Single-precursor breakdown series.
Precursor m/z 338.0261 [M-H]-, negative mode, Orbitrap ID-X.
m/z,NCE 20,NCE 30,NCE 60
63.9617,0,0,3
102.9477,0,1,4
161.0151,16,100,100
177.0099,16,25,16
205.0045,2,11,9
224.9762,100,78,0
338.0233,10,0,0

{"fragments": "177.0099 C5H7NO4S-; 161.0151 C5H7NO3S-", "formula": "C15H14ClNO4S", "name": "1-[(8-chloro-1-naphthyl)sulfonyl]proline", "smiles": "O=C(O)C1CCCN1S(=O)(=O)c1cccc2cccc(Cl)c12"}
